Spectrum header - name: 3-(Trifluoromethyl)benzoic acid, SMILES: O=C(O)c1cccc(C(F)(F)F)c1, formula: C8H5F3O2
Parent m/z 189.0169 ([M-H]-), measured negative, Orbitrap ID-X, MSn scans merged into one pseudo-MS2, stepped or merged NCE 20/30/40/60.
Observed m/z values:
# >30%
68.9955 [CF3-] 145.0266 [C7H4F3-]
# 5-30%
189.0165 [C8H4F3O2-]
# <5%
85.0081 [C7H-] 105.0143 [C7H2F-]
